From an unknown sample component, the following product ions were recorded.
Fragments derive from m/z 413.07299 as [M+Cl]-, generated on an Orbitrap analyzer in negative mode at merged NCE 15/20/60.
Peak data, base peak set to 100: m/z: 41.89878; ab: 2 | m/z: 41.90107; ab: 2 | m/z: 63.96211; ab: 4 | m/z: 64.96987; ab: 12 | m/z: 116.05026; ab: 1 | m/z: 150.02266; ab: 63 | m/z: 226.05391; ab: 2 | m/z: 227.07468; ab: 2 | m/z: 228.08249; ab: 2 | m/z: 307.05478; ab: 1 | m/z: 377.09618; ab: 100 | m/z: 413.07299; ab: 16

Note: [M+Cl]- assumed; M = 413.07299 - 34.9694 = 378.1036 Da.
Taking C18H19FN2O4S from the 75 candidates at 5 ppm (-3.6 ppm error, RDBE 10).
Fragment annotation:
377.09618 C18H18FN2O4S-, loss of hydrogen chloride (ClH)
150.02266 C4H8NO3S-, loss of C14H11ClFNO
64.96987 HO2S-, loss of C18H18ClFN2O2
63.96211 O2S-, loss of C18H19ClFN2O2
For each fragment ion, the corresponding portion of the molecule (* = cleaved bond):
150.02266 *S(=O)(=O)NC1CCOC1
Conclusion: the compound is Cc1cc(NC(=O)c2cccc(S(=O)(=O)NC3CCOC3)c2)ccc1F, formula C18H19FN2O4S.
